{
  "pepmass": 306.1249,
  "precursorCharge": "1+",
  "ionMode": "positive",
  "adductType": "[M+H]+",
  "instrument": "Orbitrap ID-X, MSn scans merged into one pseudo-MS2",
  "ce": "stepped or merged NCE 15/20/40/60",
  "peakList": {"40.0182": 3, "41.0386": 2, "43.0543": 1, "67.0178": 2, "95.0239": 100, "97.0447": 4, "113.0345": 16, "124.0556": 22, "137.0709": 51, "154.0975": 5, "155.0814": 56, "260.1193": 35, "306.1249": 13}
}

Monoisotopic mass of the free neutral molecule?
305.1176
Which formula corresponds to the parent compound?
C15H16FN3O3
Which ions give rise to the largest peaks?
260.1193 C14H15FN3O+; 154.0975 C7H12N3O+; 137.0709 C7H9N2O+; 124.0556 C7H7FN+; 95.0239 C4H3N2O+
Structure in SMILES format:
CC(C)n1ccc(C(=O)NC(C(=O)O)c2ccccc2F)n1
